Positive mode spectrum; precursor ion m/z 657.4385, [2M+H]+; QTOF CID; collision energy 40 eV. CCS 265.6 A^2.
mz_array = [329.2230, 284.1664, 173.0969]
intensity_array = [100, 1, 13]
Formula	C20H28N2O2
Fragments	329.2230 C20H29N2O2+, 173.0969 C12H13O+
Rdbe	8
Smiles	CN(C)C(=O)C1CCN(C(=O)c2cccc(C3CCCC3)c2)CC1
Name	1-(3-cyclopentylbenzoyl)-N,N-dimethylpiperidine-4-carboxamide
